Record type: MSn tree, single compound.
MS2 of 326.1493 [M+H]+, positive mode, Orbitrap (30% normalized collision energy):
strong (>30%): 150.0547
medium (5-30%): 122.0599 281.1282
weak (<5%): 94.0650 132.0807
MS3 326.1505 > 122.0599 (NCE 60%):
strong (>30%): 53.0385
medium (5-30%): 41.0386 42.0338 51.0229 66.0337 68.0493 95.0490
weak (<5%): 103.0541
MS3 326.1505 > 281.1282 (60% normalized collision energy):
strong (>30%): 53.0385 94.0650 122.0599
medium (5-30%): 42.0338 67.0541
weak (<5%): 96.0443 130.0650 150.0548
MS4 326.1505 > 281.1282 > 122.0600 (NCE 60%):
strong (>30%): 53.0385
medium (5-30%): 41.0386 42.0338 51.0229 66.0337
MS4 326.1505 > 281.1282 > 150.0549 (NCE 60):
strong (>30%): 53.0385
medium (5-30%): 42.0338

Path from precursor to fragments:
C18H20N3O3+ -(C11H12N2O2)-> C7H8NO+
C18H20N3O3+ -(CH3NO)-> C17H17N2O2+ -(C10H9NO)-> C7H8NO+
C18H20N3O3+ -(CH3NO)-> C17H17N2O2+ -(C9H9N)-> C8H8NO2+
{"formula": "C18H19N3O3", "smiles": "Cc1nc(C2CC2)oc1C(=O)N1Cc2ccccc2CC1C(N)=O"}
